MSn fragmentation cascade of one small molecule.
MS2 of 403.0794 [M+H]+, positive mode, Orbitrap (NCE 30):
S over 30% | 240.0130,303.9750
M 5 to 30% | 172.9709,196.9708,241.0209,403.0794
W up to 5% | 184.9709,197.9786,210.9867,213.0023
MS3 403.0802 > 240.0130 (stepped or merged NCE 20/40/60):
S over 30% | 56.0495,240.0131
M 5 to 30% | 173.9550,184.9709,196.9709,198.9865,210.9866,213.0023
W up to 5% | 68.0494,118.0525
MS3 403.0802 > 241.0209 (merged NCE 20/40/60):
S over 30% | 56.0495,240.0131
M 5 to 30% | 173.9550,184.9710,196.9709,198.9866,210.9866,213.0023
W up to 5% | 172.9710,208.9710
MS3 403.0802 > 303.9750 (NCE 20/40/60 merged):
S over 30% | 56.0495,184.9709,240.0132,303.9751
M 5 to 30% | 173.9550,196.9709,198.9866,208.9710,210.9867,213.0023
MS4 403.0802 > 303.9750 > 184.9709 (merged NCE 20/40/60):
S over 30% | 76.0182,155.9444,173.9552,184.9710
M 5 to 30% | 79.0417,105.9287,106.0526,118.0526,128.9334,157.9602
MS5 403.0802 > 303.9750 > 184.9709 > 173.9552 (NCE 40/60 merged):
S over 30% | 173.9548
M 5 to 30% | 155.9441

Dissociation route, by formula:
C15H24BrN4O2S+ -(C6H13NO2S)-> C9H11BrN3+
C15H24BrN4O2S+ -(C6H12NO2S)-> C9H12BrN3+
C15H24BrN4O2S+ -(C6H13N)-> C9H11BrN3O2S+ -(C3H5NO2S)-> C6H6BrN2+
Question: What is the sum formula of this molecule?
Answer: C15H23BrN4O2S
Question: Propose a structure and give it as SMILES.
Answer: c1(Br)ccc(N2CCN(S(=O)(=O)N3CCC(C)CC3)CC2)nc1
